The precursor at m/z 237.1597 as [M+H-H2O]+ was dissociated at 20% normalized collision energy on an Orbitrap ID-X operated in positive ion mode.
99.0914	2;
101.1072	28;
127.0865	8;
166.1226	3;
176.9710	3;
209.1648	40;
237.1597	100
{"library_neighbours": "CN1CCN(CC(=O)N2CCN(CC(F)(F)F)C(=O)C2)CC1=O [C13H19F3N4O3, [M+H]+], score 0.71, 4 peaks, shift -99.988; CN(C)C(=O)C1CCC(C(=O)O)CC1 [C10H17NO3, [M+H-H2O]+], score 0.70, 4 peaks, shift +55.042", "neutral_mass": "254.1630", "formula": "C13H22N2O3", "precursor_ion": "C13H21N2O2+", "fragments": "209.1648 C12H21N2O+, 166.1226 C10H16NO+, 127.0865 C6H11N2O+, 101.1072 C5H13N2+", "neutral_losses": "CO (carbon monoxide) to 209.1648", "smiles": "CN1CCN(C(=O)CC2(C(=O)O)CCCC2)CC1"}
